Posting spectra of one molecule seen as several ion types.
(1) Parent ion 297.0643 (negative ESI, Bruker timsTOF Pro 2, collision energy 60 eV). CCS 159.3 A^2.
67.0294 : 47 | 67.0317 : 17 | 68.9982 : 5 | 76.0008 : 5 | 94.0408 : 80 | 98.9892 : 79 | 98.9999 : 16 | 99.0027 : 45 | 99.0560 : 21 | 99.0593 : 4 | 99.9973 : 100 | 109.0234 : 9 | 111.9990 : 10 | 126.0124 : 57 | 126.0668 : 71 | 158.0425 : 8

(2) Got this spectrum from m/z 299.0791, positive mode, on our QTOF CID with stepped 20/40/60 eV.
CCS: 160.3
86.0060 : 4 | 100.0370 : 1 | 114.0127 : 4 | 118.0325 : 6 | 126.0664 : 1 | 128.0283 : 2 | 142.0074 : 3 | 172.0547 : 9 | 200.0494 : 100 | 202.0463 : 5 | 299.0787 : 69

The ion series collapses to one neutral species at 298.0716 from 297.0643 as [M-H]-; 298.0718 from 299.0791 as [M+H]+.
- Which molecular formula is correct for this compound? C9H13F3N4O2S
- Note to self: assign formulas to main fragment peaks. from the [M+H]+ precursor, 200.0494 C7H10N3O2S+, 86.0060 C3H4NS+
- Compound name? 2-{[4-(2-methoxyethyl)-4H-1,2,4-triazol-3-yl]sulfanyl}-N-(2,2,2-trifluoroethyl)acetamide
- Please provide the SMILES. COCCn1cnnc1SCC(=O)NCC(F)(F)F
